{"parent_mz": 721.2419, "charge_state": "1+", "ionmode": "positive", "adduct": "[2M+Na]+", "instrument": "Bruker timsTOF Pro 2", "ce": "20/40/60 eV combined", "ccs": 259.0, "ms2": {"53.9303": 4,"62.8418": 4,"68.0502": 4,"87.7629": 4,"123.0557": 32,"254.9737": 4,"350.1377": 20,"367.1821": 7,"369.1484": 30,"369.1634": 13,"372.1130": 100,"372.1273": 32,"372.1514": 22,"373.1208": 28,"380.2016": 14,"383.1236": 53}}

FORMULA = C17H20FN3O2S
NAME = N-{[1-(2-fluorophenyl)pyrrolidin-3-yl]methyl}-2-(methoxymethyl)-1,3-thiazole-4-carboxamide
SMILES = COCc1nc(C(=O)NCC2CCN(c3ccccc3F)C2)cs1
